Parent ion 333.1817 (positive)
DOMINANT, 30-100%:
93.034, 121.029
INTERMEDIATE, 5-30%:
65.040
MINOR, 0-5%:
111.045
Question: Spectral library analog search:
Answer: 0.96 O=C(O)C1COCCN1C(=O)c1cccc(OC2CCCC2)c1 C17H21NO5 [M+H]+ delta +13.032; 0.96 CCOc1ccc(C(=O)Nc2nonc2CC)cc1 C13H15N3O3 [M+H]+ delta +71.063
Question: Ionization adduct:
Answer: [M+H]+
Question: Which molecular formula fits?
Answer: C18H24N2O4
Question: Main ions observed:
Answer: 121.029 C7H5O2+; 93.034 C6H5O+; 65.040 C5H5+
Question: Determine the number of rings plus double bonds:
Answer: 8
Question: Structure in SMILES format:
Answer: CC(C)=CCOc1cccc(C(=O)N2CCCC(O)(C(N)=O)C2)c1
Question: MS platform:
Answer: Bruker timsTOF Pro 2
Question: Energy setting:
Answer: 60 eV
Question: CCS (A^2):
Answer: 185.4
